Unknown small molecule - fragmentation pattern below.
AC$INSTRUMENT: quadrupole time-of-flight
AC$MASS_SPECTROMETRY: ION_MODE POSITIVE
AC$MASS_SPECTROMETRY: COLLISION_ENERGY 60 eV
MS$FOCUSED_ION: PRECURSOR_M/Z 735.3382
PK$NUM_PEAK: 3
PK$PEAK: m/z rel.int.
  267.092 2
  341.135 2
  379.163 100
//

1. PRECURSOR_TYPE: [2M+Na]+
2. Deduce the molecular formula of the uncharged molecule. C20H24N2O4
3. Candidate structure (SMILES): O=C(NCC1(CCO)CCOC1)c1ccnc(OCc2ccccc2)c1
